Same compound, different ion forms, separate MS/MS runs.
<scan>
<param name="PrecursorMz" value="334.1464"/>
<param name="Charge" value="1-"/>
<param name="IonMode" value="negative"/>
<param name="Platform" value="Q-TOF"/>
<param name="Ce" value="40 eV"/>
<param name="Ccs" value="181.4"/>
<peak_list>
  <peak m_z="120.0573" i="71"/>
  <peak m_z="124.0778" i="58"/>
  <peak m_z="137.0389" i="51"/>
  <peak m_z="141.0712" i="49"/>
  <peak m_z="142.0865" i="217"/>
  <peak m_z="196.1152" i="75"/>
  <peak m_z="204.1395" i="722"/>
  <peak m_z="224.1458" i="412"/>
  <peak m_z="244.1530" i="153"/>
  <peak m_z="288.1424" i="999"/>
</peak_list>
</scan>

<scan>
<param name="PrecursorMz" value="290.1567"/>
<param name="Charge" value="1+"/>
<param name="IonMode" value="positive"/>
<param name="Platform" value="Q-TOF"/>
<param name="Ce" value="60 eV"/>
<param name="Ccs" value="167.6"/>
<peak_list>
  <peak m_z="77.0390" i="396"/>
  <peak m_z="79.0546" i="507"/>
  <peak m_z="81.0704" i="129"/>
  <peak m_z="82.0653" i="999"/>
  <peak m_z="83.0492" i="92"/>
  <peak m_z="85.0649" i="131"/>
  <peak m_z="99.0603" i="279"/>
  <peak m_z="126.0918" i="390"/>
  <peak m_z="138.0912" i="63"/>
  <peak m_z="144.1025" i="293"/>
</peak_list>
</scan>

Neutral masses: 289.1482 from 334.1464 as [M+HCOO]-; 289.1494 from 290.1567 as [M+H]+.
Question: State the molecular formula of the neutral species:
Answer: C14H21F2NO3
Question: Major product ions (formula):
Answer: from the [M+H]+ precursor, 144.1025 C7H14NO2+; 126.0918 C7H12NO+; 82.0653 C5H8N+; 79.0546 C6H7+; 77.0390 C6H5+
Question: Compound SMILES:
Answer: O=C(O)CC1CCN(C(=O)C2CCC(F)(F)CC2)CC1
Question: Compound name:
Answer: 2-[1-(4,4-difluorocyclohexanecarbonyl)piperidin-4-yl]acetic acid
